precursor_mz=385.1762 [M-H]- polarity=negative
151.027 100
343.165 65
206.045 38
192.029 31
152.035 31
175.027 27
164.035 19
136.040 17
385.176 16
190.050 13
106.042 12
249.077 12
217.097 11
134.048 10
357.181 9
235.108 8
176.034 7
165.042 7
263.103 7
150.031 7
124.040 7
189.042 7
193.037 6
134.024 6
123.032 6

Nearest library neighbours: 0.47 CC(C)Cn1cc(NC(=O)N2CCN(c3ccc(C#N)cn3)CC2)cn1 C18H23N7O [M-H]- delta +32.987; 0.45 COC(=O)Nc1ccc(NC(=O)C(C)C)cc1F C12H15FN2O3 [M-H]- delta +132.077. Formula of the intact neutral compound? C21H26N2O5. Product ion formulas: 343.165 C19H23N2O4-; 206.045 C10H8NO4-; 151.027 C7H5NO3-. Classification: Benzoxazinones. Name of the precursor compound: Olodaterol. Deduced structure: COc1ccc(CC(C)(C)NCC(O)c2cc(O)cc3c2OCC(=O)N3)cc1. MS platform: Orbitrap ID-X. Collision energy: NCE 45.
